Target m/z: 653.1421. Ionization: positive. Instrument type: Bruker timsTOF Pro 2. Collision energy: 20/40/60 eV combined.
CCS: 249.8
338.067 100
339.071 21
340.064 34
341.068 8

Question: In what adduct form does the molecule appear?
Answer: [2M+Na]+
Question: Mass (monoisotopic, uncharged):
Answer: 315.0775
Question: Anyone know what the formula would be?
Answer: C16H14ClN3O2
